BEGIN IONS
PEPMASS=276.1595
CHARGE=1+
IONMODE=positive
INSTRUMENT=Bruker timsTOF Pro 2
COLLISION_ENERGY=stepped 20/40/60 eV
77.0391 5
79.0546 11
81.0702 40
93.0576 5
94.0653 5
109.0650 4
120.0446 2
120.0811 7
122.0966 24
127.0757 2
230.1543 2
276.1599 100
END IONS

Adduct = [M+H]+
Formula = C16H21NO3
Fragments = 122.0966 C8H12N+; 120.0811 C8H10N+; 94.0653 C6H8N+; 81.0702 C6H9+; 79.0546 C6H7+
Groups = carboxylic acid; amide; benzene ring
Name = (1r,4r)-4-[ethyl(phenyl)carbamoyl]cyclohexane-1-carboxylic acid
Smiles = CCN(C(=O)C1CCC(C(=O)O)CC1)c1ccccc1
